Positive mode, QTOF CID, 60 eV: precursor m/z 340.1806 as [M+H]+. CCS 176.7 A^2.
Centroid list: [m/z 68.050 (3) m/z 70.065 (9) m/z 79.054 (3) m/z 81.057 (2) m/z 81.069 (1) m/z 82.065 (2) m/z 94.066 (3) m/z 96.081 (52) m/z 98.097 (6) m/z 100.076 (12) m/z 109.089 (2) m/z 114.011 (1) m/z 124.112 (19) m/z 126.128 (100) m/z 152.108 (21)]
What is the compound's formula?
C15H25N5O2S
Any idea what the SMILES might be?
O=C(CN1CCC(CCN2CCOCC2)CC1)Nc1nncs1
